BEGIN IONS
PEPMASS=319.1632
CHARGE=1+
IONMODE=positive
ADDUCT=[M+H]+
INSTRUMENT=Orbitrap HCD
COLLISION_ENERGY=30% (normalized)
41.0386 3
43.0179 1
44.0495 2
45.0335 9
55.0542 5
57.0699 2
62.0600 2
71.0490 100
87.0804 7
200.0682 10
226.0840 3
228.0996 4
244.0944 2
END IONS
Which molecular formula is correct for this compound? C15H21F3N2O2. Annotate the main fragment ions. 228.0996 C12H13F3N+; 226.0840 C12H11F3N+; 200.0682 C10H9F3N+; 87.0804 C5H11O+; 71.0490 C4H7O+; 55.0542 C4H7+; 45.0335 C2H5O+. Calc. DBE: 5. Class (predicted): Benzenoids > Benzene and substituted derivatives > Trifluoromethylbenzenes. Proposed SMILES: COCCCCC(=NOCCN)c1ccc(C(F)(F)F)cc1. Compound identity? fluvoxamine.
